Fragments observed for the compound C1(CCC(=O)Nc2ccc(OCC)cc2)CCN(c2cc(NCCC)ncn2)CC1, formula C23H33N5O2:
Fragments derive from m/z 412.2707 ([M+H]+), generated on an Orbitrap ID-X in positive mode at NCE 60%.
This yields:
137.0229 ... 22
138.0909 ... 32
153.1131 ... 36
165.1132 ... 70
191.1287 ... 33
247.1553 ... 23
257.1757 ... 30
275.1868 ... 100
